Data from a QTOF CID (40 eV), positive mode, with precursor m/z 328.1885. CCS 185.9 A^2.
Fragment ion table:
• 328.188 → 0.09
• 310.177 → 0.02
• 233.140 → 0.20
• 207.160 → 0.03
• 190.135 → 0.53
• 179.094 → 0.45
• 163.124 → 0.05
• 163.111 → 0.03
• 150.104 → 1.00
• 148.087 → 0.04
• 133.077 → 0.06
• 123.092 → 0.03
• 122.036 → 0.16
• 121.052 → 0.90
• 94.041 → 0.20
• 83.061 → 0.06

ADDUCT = [M+H]+
NEUTRAL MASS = 327.1808
FORMULA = C16H21N7O
FRAGMENTS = 233.140 C12H17N4O+; 190.135 C11H16N3+; 179.094 C8H11N4O+; 150.104 C8H12N3+; 121.052 C5H5N4+
SMILES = Cc1cc(NCC(C)NC(=O)c2nccnc2N)nc(C2CC2)n1
